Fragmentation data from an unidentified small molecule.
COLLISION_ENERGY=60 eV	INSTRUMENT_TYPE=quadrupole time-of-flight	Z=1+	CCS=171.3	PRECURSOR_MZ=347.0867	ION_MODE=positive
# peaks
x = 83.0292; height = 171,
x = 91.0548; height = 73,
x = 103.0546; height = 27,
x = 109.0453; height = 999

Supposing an [M+H]+ ion, M works out to 347.0867 - 1.0073 = 346.0794 Da.
Mass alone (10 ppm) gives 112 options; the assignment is C17H15FN2O3S, error +2.0 ppm, RDBE 11.
Working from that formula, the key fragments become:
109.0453 C7H6F+, loss of C10H10N2O3S; fluorobenzyl
91.0548 C7H7+, loss of C10H9FN2O3S; benzyl/tropylium
Final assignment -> 5-{[(4-fluorophenyl)methanesulfonyl]methyl}-3-(3-methylphenyl)-1,2,4-oxadiazole, C17H15FN2O3S, Cc1cccc(-c2noc(CS(=O)(=O)Cc3ccc(F)cc3)n2)c1
